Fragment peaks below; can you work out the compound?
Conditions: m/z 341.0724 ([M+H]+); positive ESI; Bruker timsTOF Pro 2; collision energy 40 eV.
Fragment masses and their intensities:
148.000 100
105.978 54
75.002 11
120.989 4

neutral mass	340.0639
precursor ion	C11H16F3N4OS2+
fragments	148.000 C5HF3NO+
formula	C11H15F3N4OS2
rdbe	5
groups	urea; thioether; trifluoromethyl
smiles	CSc1nsc(NC(=O)NC2CCCC(C(F)(F)F)C2)n1
